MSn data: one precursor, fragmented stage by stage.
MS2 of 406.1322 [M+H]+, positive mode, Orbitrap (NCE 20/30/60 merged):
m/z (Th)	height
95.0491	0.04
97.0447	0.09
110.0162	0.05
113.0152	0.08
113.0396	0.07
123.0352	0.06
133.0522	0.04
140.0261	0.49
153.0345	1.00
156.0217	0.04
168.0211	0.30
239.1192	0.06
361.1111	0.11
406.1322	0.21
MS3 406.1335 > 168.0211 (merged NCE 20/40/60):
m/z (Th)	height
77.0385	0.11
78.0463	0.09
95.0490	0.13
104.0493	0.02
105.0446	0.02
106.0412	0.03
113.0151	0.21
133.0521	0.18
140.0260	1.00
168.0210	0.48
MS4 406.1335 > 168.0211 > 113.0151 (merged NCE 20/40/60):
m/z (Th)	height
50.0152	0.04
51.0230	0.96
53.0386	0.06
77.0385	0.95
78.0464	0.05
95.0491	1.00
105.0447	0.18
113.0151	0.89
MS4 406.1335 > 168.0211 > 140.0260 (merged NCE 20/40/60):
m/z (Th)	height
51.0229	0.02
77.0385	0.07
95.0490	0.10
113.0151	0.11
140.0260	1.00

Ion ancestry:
C20H22ClFN3O3+ -(C12H15FN2O2)-> C8H7ClNO+ -(C2HNO)-> C6H6Cl+
C20H22ClFN3O3+ -(C12H15FN2O2)-> C8H7ClNO+ -(CO)-> C7H7ClN+
Formula	C20H21ClFN3O3
Smiles	COc1ccc(F)cc1C(=O)N1CCN(C(C(N)=O)c2ccc(Cl)cc2)CC1
